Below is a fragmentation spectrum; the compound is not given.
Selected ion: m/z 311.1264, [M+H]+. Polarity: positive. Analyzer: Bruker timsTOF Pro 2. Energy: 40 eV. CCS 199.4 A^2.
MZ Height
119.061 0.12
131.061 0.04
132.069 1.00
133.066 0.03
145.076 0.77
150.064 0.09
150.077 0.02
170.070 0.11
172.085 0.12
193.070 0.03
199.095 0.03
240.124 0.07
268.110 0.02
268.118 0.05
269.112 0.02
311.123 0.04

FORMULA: C15H14N6O2
SMILES: Cn1c(=O)[nH]c(=O)c2[nH]c(CCc3nc4ccccc4[nH]3)nc21
NAME: 8-[2-(1H-1,3-benzodiazol-2-yl)ethyl]-3-methyl-2,3,6,7-tetrahydro-1H-purine-2,6-dione
